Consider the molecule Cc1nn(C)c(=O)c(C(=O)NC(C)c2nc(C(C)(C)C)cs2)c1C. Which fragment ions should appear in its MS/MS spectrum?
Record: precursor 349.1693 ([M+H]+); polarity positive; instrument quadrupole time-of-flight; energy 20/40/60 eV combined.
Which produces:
112.0219 [3.1%]
136.0398 [2.9%]
138.0378 [5.4%]
152.0533 [22.8%]
153.0609 [30.1%]
154.0602 [4.1%]
165.0662 [11.5%]
168.0846 [100.0%]
170.0810 [5.1%]
182.0930 [7.7%]
349.1702 [35.4%]
